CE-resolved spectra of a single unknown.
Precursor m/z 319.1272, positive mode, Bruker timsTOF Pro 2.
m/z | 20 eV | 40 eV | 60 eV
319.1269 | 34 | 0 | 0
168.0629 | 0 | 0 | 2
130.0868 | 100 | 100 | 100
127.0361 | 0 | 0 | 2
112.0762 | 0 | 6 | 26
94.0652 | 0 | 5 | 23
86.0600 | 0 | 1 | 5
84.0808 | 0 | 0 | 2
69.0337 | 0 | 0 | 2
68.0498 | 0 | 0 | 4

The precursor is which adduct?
[M+H]+
Peak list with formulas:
130.0868 C6H12NO2+, 112.0762 C6H10NO+, 94.0652 C6H8N+
Neutral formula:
C14H17F3N2O3
Translate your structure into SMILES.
CC(C(=O)Nc1ccccc1C(F)(F)F)N1CC(O)C(O)C1
